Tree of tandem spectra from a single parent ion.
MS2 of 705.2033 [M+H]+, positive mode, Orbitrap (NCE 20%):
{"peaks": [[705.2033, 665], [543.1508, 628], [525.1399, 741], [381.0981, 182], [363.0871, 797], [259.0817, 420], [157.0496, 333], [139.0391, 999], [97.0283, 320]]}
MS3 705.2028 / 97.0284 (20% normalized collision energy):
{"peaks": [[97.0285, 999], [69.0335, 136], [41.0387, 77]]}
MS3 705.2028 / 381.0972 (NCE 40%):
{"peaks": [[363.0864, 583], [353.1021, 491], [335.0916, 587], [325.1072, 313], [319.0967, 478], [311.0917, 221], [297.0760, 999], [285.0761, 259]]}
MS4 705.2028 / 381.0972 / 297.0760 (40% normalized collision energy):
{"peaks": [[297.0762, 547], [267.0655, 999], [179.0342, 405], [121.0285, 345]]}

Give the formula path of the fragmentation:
C33H37O17+, minus C28H32O15 gives C5H5O2+
C33H37O17+, minus C12H20O10 gives C21H17O7+, minus C4H4O2 gives C17H13O5+
1. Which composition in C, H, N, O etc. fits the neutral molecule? C33H36O17
2. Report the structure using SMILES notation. COc1c(C2OCC(OC(C)=O)C(OC(C)=O)C2OC(C)=O)c(O)cc2oc(-c3ccc(OC4OC(CO)C(O)C(O)C4O)cc3)cc(=O)c12
